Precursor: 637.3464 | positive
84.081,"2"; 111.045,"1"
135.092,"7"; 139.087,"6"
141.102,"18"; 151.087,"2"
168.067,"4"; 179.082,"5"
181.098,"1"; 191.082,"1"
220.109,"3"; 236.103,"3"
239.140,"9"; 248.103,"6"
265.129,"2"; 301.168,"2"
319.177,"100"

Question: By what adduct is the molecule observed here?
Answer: [2M+H]+
Question: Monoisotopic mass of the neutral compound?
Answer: 318.1692
Question: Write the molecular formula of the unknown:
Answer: C16H22N4O3
Question: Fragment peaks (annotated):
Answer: 319.177 C16H23N4O3+; 239.140 C12H19N2O3+; 141.102 C7H13N2O+
Question: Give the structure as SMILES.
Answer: O=C1CN(C(=O)C2CCCOC2c2cn[nH]c2)CN1CC1CC1
Question: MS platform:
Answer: Bruker timsTOF Pro 2
Question: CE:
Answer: 40 eV
Question: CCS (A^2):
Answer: 249.3
